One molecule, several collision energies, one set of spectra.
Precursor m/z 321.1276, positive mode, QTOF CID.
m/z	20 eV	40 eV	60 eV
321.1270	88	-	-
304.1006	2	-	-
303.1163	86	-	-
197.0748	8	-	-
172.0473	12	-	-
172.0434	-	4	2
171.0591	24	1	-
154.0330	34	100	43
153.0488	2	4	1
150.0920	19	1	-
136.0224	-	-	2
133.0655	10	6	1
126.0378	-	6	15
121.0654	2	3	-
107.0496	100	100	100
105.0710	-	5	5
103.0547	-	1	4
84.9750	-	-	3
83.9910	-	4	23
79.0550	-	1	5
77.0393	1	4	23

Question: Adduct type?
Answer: [M+H]+
Question: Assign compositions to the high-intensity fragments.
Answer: 303.1163 C16H19N2O2S+, 171.0591 C7H11N2OS+, 154.0330 C7H8NOS+, 150.0920 C9H12NO+, 133.0655 C9H9O+, 126.0378 C6H8NS+, 107.0496 C7H7O+, 83.9910 C3H2NS+
Question: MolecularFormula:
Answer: C16H20N2O3S
Question: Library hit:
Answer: N-[(2S)-1-hydroxy-3-(4-hydroxyphenyl)propan-2-yl]-2-(propan-2-yl)-1,3-thiazole-4-carboxamide
Question: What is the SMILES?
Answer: CC(C)c1nc(C(=O)NC(CO)Cc2ccc(O)cc2)cs1
